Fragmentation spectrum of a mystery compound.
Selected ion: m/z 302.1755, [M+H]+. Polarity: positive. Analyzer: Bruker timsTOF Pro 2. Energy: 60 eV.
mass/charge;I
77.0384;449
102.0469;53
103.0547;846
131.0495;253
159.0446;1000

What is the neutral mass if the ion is [M+H]+? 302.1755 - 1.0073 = 301.1682 Da.
10 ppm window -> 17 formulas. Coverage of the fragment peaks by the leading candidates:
C18H23NO3 +1.4 ppm, 100%
C13H24ClN5O +4.3 ppm, 56%
C16H20FN5 -6.8 ppm, 52%
The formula C18H23NO3 best accounts for the observed fragments, at +1.4 ppm and RDBE 8.
What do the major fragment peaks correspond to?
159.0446 C10H7O2+, loss of C8H17NO
131.0495 C9H7O+, loss of C9H17NO2
103.0547 C8H7+, loss of C10H17NO3
102.0469 C8H6+, loss of C10H18NO3
77.0384 C6H5+, loss of C12H19NO3; phenyl
Pieces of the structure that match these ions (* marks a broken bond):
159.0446 *C(=O)c1c(C)oc2ccccc12
131.0495 *c1c(C)oc2ccccc12
Structure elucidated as CCCC1(CO)CCN(C(=O)c2c(C)oc3ccccc23)C1; its formula is C18H23NO3.
